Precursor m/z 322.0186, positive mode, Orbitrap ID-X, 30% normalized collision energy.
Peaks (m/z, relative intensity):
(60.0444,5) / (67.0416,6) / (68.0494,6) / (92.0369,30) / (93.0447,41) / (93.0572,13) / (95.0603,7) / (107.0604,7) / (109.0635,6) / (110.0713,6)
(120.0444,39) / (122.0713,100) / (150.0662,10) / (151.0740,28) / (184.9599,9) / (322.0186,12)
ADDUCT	[M+H]+
FORMULA	C13H12BrN3O2
SMILES	O=C(COc1ccc(Br)cc1)NN=Cc1ccc[nH]1
NAME	2-(4-bromophenoxy)-N'-(1H-pyrrol-2-ylmethylene)acetohydrazide
